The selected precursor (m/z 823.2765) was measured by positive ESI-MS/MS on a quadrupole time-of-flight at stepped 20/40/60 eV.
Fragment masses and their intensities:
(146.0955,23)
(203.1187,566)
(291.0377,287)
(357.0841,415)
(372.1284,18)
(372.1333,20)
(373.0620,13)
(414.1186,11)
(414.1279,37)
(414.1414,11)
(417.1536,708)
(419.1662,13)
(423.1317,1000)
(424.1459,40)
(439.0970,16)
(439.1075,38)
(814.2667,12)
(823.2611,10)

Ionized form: [2M+Na]+. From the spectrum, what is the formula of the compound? C24H20N2O4. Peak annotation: 423.1317 C24H20N2NaO4+, 357.0841 C19H14N2NaO4+, 291.0377 C14H8N2NaO4+. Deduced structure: O=C1C2C3C=CC(C3)C2C(=O)N1c1cccc(N2C(=O)C3C4C=CC(C4)C3C2=O)c1.
